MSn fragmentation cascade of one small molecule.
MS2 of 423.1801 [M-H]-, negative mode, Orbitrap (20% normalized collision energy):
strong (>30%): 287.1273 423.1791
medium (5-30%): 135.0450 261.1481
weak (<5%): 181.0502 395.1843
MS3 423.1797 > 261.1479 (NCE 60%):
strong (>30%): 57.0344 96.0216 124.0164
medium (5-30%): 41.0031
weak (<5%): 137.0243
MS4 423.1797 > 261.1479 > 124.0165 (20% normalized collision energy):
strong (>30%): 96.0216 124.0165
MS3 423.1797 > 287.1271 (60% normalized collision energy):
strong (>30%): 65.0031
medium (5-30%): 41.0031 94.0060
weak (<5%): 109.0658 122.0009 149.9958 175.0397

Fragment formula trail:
C25H27O6- -(C9H6O3)-> C16H21O3- -(C10H17)-> C6H4O3-
C25H27O6- -(C8H8O2)-> C17H19O4-
- Candidate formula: C25H28O6
- Biosynthesis-based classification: Shikimates and Phenylpropanoids; Flavonoids
- Give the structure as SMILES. CC(C)=CCCC(C)=CCc1c(O)cc2c(c1O)C(=O)CC(c1ccc(O)c(O)c1)O2
- Compound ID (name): Nymphaeol a
